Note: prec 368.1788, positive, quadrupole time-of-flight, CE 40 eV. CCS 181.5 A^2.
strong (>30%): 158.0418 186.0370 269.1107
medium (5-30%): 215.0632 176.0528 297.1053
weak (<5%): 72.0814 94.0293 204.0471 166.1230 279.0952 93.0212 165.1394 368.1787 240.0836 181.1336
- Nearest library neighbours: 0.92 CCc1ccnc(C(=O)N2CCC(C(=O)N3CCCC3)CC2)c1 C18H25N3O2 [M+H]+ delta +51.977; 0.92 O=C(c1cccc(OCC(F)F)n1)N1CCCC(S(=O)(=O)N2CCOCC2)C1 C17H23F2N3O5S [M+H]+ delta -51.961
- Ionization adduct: [M+H]+
- Provide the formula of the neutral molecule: C18H23F2N3O3
- Groups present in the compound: amide; pyridine; piperidine; pyrrolidine
- SMILES: O=C(c1cccc(OCC(F)F)n1)N1CCC(C(=O)N2CCCC2)CC1
- Any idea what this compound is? 2-(2,2-difluoroethoxy)-6-[4-(pyrrolidine-1-carbonyl)piperidine-1-carbonyl]pyridine
